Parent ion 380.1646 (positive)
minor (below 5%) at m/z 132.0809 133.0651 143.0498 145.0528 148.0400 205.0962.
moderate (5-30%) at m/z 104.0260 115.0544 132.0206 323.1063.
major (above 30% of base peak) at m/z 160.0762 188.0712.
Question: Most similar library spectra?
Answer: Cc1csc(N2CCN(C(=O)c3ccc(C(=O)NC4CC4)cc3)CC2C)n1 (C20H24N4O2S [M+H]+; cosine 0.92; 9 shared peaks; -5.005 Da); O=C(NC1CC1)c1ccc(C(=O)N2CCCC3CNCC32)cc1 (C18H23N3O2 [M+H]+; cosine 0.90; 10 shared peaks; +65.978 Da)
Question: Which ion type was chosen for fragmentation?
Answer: [M+H]+
Question: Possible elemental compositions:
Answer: C18H25N3O4S (+2.0 ppm), C14H24F2N5O3P (-3.1 ppm), C12H25ClF3N5O3 (-6.5 ppm), C21H27ClFNS (+9.6 ppm); 85 CHNOPSFCl formulas within 10 ppm
Question: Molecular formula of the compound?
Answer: C18H25N3O4S
Question: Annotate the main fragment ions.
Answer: 323.1063 C15H19N2O4S+; 188.0712 C11H10NO2+; 160.0762 C10H10NO+; 148.0400 C8H6NO2+; 145.0528 C9H7NO+; 132.0809 C9H10N+
Question: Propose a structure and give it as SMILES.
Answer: CS(=O)(=O)NC1CCCCC1NC(=O)c1ccc(C(=O)NC2CC2)cc1
Question: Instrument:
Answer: Bruker timsTOF Pro 2
Question: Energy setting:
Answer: 40 eV
Question: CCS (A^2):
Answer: 198.1
